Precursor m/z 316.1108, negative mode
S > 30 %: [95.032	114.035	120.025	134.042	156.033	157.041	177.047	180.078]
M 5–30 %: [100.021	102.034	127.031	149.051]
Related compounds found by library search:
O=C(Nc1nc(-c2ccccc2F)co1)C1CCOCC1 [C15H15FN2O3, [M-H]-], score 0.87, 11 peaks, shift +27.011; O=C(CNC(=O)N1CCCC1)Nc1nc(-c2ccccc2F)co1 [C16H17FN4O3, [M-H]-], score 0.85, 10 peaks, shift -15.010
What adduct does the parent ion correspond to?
[M-H]-
Neutral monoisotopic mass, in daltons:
317.1176
MolecularFormula:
C16H16FN3O3
Top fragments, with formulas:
134.042 C8H5FN-; 114.035 C8H4N-; 95.032 C6H4F-
Which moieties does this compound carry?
amide, lactam, benzene ring, aryl fluoride
Best-matching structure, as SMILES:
CN1C(=O)CCCC1C(=O)Nc1nc(-c2ccccc2F)co1
What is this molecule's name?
N-[4-(2-fluorophenyl)-1,3-oxazol-2-yl]-1-methyl-6-oxopiperidine-2-carboxamide
Instrument:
Bruker timsTOF Pro 2
Which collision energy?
60 eV
Collision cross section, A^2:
179.6
